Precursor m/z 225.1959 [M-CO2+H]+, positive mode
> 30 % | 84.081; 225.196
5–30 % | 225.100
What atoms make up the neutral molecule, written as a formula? C14H24N2O3. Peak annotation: 84.081 C5H10N+. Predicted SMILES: CN(C(=O)CN1CCC(C(=O)O)C1)C1CCCCC1. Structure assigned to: 1-{[cyclohexyl(methyl)carbamoyl]methyl}pyrrolidine-3-carboxylic acid. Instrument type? Bruker timsTOF Pro 2. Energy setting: 20 eV. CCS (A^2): 158.1.
